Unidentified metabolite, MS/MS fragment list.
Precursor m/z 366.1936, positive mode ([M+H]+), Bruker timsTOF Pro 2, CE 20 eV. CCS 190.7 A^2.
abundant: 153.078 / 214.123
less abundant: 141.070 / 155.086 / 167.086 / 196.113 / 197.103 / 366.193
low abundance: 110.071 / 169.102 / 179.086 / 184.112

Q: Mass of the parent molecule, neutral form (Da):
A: 365.1852
Q: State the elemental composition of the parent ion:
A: C20H24N5O2+
Q: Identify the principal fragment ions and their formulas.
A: 214.123 C14H16NO+, 196.113 C14H14N+, 179.086 C14H11+, 167.086 C13H11+, 155.086 C12H11+, 153.078 C6H9N4O+, 141.070 C11H9+, 110.071 C5H8N3+
Q: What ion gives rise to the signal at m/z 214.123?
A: C14H16NO+
Q: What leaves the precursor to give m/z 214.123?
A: C6H8N4O
Q: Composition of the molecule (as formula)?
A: C20H23N5O2
Q: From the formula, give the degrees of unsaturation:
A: 12
Q: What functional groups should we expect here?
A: urea; benzene ring
Q: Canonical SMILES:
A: CCn1cnnc1CNC(=O)N1CC(OCc2cccc3ccccc23)C1
